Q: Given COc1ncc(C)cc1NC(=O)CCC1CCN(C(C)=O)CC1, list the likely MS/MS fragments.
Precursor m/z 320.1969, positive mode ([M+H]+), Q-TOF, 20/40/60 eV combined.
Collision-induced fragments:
95.062 / 5 (C5H7N2+); 95.086 / 2 (C7H11+); 122.097 / 16 (C8H12N+); 124.064 / 67 (C6H8N2O+); 139.087 / 100 (C7H11N2O+); 140.108 / 53 (C8H14NO+); 278.187 / 3 (C15H24N3O2+); 320.197 / 66 (C17H26N3O3+).
CCS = 170.7
